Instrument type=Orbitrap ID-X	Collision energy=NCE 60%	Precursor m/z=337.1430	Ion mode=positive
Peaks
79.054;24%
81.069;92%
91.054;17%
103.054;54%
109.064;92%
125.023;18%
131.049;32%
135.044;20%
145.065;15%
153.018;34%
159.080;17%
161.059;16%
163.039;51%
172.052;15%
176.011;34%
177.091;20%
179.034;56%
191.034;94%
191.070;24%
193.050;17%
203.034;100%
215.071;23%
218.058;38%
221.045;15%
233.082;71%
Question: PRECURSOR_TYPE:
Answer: [M+H]+
Question: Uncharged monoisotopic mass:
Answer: 336.1362
Question: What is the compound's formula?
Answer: C21H20O4
Question: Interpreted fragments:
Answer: 203.034 C11H7O4+; 191.034 C10H7O4+; 109.064 C7H9O+
Question: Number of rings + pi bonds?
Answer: 12
Question: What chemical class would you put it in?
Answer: Pyranoflavonoids
Question: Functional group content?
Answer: ketone, methoxy, benzene ring
Question: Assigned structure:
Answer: c12c(cc(OC)c3c1OC(c1ccccc1)CC3=O)OC1C2C1(C)C
